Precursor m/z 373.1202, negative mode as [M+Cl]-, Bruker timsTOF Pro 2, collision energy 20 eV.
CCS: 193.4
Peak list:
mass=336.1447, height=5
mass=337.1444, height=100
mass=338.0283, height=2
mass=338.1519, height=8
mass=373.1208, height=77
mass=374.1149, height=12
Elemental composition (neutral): C16H23ClN4O2
Can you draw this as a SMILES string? NCC(=O)NCC(=O)NC1CCN(Cc2ccc(Cl)cc2)CC1
